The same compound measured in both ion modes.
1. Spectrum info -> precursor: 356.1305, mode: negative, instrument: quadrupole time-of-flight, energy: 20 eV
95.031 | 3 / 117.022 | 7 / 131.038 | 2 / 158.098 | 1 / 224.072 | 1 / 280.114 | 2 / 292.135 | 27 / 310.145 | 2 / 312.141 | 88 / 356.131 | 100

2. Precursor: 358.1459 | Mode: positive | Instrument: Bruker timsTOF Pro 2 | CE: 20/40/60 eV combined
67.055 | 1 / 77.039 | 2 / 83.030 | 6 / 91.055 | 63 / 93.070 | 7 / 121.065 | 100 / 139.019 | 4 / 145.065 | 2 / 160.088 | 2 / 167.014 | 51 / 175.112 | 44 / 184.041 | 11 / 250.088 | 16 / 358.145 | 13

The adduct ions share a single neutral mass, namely 357.1378 from 356.1305 as [M-H]-, 357.1386 from 358.1459 as [M+H]+.
Formula: C20H20FNO4
Fragment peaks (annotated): from the [M-H]- precursor, 312.141 C19H19FNO2-, 117.022 C7H3NO-, 95.031 C6H4F-
Best-matching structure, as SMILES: COc1ccccc1C1(CNC(=O)c2ccc(C(=O)O)cc2F)CCC1
